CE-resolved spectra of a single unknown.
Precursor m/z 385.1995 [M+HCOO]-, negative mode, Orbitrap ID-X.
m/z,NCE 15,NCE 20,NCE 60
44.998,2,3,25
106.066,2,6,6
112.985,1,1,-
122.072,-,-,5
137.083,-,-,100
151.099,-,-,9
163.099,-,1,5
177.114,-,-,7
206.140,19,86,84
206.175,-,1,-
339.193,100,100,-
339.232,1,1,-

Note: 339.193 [C18H23N6O-] is the top peak at low CE, replaced by 137.083 [C6H9N4-] once the energy is high.
Fragments: 339.193 C18H23N6O-; 137.083 C6H9N4-
Formula: C18H24N6O
Smiles: Cc1cccc(NC(=O)N2CCN(c3cnnc(N(C)C)c3)CC2)c1
